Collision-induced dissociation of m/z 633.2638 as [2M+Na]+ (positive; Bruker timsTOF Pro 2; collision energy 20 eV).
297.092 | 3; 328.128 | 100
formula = C15H19N3O4
rdbe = 8
